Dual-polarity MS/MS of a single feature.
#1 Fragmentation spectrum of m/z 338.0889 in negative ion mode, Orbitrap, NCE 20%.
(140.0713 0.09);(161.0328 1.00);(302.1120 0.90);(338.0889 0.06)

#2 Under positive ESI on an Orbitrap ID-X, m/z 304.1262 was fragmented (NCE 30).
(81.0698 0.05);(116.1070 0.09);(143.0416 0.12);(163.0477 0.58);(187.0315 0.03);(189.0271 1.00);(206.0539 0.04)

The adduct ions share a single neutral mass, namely 303.1195 from 338.0889 as [M+Cl]-, 303.1189 from 304.1262 as [M+H]+.
FORMULA: C13H16F3N3O2
FRAGMENTS: from the [M+H]+ precursor, 189.0271 C7H4F3N2O+; 163.0477 C6H6F3N2+; 143.0416 C6H5F2N2+; 116.1070 C6H14NO+; 81.0698 C6H9+
SMILES: O=C(Nc1ccc(C(F)(F)F)nc1)NC1(CO)CCCC1
